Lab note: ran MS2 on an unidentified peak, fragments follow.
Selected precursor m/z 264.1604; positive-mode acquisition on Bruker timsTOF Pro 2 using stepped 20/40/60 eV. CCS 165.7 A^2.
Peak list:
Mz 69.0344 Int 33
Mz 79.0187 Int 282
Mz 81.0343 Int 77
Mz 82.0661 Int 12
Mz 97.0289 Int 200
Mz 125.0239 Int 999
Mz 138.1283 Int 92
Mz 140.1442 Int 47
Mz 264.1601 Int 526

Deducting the [M+H]+ adduct from the precursor gives 264.1604 - 1.0073 = 263.1531 Da.
Within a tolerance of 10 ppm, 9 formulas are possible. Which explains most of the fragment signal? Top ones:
C15H21NO3 +3.7 ppm, 100%
C13H23F2NS +4.5 ppm, 66%
C13H18FN5 -5.7 ppm, 29%
C10H22ClN5O +7.0 ppm, 79%
C9H22N5O2P +7.6 ppm, 84%
Highest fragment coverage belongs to C15H21NO3, which deviates by +3.7 ppm and has RDBE 6.
Fragments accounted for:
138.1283 C9H16N+, loss of C6H6O3
125.0239 C6H5O3+, loss of C9H17N
97.0289 C5H5O2+, loss of C10H17NO
81.0343 C5H5O+, loss of C10H17NO2
79.0187 C5H3O+, loss of C10H19NO2
Suggested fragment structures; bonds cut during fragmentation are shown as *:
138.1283 *N1CCCC(CC=CC)C1
125.0239 *Cc1ccc(C(=O)O)o1
97.0289 *C(=O)c1ccc(*)o1
81.0343 *Cc1ccc(*)o1
Taken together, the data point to CC=CCC1CCCN(Cc2ccc(C(=O)O)o2)C1 (C15H21NO3).
